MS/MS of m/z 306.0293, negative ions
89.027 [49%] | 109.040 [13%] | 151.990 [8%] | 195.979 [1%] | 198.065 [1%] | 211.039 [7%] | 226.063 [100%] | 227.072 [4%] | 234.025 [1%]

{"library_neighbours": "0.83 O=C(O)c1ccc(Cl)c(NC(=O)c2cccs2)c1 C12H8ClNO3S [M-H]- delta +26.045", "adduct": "[M-H]-", "formula": "C13H10ClN3O4", "fragments": "227.072 C12H9N3O2-, 226.063 C12H8N3O2-, 151.990 C7H3ClNO-, 109.040 C5H5N2O-, 89.027 C6H3N-", "groups": "carboxylic acid; amide; benzene ring; aryl chloride", "smiles": "Cn1nc(C(=O)Nc2cc(Cl)cc(C(=O)O)c2)ccc1=O", "instrument": "Bruker timsTOF Pro 2", "collision_energy": "40 eV", "ccs": "178.0"}
